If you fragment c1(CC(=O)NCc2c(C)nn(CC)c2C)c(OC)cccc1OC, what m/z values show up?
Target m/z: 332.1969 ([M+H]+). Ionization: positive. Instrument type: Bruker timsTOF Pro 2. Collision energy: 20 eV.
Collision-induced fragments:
125.1078  40 <C7H13N2+>,
137.1079  100 <C8H13N2+>,
151.0760  6 <C9H11O2+>,
332.1977  52 <C18H26N3O3+>
